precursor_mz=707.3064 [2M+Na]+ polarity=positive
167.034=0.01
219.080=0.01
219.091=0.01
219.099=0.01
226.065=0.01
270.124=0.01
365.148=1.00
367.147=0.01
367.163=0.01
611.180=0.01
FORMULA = C19H22N2O4
GROUPS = ester; amide; benzene ring; pyridine
NAME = ethyl 1-(1-oxo-1,2-dihydroisoquinoline-3-amido)cyclohexane-1-carboxylate
SMILES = CCOC(=O)C1(NC(=O)c2cc3ccccc3c(=O)[nH]2)CCCCC1
INSTRUMENT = Bruker timsTOF Pro 2
COLLISION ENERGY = 60 eV
CCS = 255.4
